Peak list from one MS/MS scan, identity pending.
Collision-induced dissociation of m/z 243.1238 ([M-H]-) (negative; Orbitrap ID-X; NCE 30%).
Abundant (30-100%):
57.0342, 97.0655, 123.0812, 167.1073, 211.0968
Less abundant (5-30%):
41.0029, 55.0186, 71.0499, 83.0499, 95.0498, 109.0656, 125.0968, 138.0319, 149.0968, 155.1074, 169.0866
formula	C12H20O5
smiles	C=C(C(=O)O)C(CCCCC(C)O)C(=O)OC
name	8-hydroxy-3-methoxycarbonyl-2-methylidenenonanoic acid
